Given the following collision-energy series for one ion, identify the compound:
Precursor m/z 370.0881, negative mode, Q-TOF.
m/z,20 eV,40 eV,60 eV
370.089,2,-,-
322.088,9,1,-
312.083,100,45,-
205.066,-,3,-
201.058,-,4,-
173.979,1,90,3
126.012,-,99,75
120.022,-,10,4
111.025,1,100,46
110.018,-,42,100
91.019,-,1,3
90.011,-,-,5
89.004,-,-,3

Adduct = [M-H]-
Formula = C15H18FN3O5S
Name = 2-(2-fluoro-4-{[5-methyl-1-(propan-2-yl)-1H-pyrazol-3-yl]sulfamoyl}phenoxy)acetic acid
Smiles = OC(=O)COc1ccc(S(=O)(=O)Nc2cc(C)n(C(C)C)n2)cc1F
